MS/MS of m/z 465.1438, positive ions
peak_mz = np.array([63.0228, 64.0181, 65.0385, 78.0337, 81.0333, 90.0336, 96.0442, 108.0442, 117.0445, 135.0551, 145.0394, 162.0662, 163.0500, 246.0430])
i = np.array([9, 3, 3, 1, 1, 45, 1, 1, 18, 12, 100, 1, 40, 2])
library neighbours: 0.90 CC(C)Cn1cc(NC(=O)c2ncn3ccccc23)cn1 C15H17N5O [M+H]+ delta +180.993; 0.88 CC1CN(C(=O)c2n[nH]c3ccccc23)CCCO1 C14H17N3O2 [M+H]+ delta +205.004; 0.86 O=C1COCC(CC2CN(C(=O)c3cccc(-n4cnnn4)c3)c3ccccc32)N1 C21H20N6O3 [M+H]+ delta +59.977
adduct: [M+H]+
candidate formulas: C19H32Cl2F2O4S (-0.3 ppm), C23H21ClN6O3 (+0.3 ppm), C13H18F6N8O4 (+2.2 ppm), C20H28Cl2F2N4S (-3.1 ppm); 164 CHNOPSFCl formulas within 5 ppm
formula: C23H21ClN6O3
fragments: 163.0500 C8H7N2O2+; 145.0394 C8H5N2O+; 135.0551 C7H7N2O+; 117.0445 C7H5N2+; 63.0228 C5H3+
name: THPP-1
smiles: COCCOc1nc(-c2ccc(Cl)nc2)nc2c1CN(C(=O)c1ncn3ccccc13)CC2
instrument: Orbitrap ID-X, MSn scans merged into one pseudo-MS2
collision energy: NCE 20/30/40/60 merged
